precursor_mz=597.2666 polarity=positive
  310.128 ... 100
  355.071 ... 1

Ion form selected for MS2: [2M+Na]+. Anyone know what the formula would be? C14H17N5O2. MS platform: Bruker timsTOF Pro 2. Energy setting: stepped 20/40/60 eV. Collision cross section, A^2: 233.4.
